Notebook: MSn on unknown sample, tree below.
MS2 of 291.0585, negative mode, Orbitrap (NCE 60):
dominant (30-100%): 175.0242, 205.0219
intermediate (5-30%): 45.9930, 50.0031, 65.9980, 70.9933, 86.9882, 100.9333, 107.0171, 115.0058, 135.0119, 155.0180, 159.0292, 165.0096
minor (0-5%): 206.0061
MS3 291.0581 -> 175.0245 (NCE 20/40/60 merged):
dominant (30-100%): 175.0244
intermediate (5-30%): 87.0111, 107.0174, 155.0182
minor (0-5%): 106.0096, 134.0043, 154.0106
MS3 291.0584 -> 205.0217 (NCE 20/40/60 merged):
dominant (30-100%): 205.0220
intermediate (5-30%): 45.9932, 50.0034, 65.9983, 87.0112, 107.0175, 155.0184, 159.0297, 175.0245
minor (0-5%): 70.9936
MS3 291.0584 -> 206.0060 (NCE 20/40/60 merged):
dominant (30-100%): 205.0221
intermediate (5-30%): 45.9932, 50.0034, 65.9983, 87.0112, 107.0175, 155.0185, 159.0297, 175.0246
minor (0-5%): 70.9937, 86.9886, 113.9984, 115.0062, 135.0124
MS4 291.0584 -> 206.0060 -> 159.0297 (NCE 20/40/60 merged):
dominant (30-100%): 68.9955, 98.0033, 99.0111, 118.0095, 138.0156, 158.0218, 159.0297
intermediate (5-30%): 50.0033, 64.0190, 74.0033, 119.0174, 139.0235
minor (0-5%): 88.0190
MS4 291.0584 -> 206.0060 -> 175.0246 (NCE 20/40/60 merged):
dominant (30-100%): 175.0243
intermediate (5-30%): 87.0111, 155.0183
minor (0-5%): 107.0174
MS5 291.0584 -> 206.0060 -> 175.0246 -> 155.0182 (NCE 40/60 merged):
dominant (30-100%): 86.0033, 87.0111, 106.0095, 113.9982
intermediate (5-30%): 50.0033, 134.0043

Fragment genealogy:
C11H10F3N2O4- -(C4H6NO3)-> C7H4F3NO-
Anyone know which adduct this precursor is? [M-H]-
Give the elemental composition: C11H11F3N2O4
2D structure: CC(C)(O)C(=O)Nc1ccc([N+](=O)[O-])c(C(F)(F)F)c1
Best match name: Hydroxyflutamide
